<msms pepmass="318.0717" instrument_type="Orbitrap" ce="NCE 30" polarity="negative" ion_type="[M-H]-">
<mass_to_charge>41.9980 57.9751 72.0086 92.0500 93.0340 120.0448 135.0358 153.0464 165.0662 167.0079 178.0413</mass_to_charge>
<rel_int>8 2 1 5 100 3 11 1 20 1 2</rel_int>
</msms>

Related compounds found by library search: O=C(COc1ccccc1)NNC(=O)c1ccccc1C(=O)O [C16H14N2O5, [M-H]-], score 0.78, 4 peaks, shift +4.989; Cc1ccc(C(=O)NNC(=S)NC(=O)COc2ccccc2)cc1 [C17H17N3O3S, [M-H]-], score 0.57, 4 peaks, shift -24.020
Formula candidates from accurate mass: C15H14FN3O2S (-0.3 ppm), C9H22ClN3O3S2 (-0.4 ppm), C11H17ClF3NO4 (-2.6 ppm), C12H12F3N3O4 (+3.1 ppm), C8H11F2N9OS (+4.5 ppm); 34 CHNOPSFCl formulas within 5 ppm
What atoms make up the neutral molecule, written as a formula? C15H14FN3O2S
Major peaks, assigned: 165.0662 C8H9N2O2-, 93.0340 C6H5O-, 41.9980 CNO-
Q: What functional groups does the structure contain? amide, aniline nitrogen, benzene ring, aryl fluoride
Which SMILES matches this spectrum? O=C(COc1ccccc1)NNC(=S)Nc1ccc(F)cc1
Library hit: N-(4-fluorophenyl)-2-(phenoxyacetyl)hydrazinecarbothioamide
